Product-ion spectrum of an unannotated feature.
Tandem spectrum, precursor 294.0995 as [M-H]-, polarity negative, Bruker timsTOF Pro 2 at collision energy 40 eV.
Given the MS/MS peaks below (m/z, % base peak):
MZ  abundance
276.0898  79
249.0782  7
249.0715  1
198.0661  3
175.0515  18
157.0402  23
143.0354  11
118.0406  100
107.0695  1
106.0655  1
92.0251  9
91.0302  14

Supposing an [M-H]- ion, M works out to 294.0995 + 1.0073 = 295.1068 Da.
Considering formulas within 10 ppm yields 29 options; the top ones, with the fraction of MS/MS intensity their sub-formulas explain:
C15H13N5O2 -0.5 ppm, 100%
C10H13F4N5O +3.9 ppm, 87%
C12H14FN5O3 -4.4 ppm, 100%
C13H18N3O3P -6.1 ppm, 100%
C14H18ClN3O2 -6.7 ppm, 95%
Parsimony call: C15H13N5O2 (-0.5 ppm, RDBE 12) beats C12H14FN5O3, which covers the fragments equally but needs more heteroatom kinds.
Product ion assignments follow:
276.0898 C15H10N5O-, loss of water (H2O)
249.0782 C14H9N4O-, loss of formamide (or NH3 + CO) (CH3NO)
175.0515 C9H7N2O2-, loss of C6H5N3
157.0402 C9H5N2O-, loss of C6H7N3O
143.0354 C7H3N4-, loss of C8H9NO2
118.0406 C6H4N3-, loss of C9H8N2O2
Substructure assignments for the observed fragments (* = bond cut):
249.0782 *c1c(C)cccc1NC(=O)c1cn2cccnc2n1
175.0515 *C(=O)Nc1cccc(C)c1C(N)=O
118.0406 *c1cn2cccnc2n1
Candidate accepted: Cc1cccc(NC(=O)c2cn3cccnc3n2)c1C(N)=O, C15H13N5O2.
